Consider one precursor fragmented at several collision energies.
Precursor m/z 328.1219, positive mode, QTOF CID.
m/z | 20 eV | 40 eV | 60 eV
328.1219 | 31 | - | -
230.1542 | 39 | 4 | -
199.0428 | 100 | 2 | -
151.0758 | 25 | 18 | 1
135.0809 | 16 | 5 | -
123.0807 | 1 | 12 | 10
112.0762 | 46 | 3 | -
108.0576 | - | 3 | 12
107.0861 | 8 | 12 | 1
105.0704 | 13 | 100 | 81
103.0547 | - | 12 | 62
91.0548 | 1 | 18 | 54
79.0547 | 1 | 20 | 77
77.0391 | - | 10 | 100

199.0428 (C9H11O3S+) is most intense at low collision energy but is overtaken by 77.0391 (C6H5+) at high collision energy.
adduct	[M+H]+
fragments	199.0428 C9H11O3S+, 135.0809 C9H11O+, 123.0807 C8H11O+, 112.0762 C6H10NO+, 107.0861 C8H11+, 105.0704 C8H9+, 103.0547 C8H7+, 91.0548 C7H7+
formula	C15H21NO5S
smiles	COc1cc(C)cc(C)c1S(=O)(=O)N1CC(C)C(C(=O)O)C1
name	rac-(3R,4R)-1-(2-methoxy-4,6-dimethylbenzenesulfonyl)-4-methylpyrrolidine-3-carboxylic acid
